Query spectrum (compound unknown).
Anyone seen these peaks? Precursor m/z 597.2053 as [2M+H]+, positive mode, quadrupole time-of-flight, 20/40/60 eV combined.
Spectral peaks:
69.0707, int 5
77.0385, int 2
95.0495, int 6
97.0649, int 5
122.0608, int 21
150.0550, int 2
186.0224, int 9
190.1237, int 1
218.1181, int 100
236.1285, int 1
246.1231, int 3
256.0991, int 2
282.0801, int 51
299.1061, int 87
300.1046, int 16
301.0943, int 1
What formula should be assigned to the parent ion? C26H37N4O8S2+
Which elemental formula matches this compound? C13H18N2O4S
So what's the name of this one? N-(2-methoxy-5-sulfamoylphenyl)cyclopentanecarboxamide
Assigned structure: O=S(N)(=O)c1ccc(OC)c(NC(=O)C2CCCC2)c1
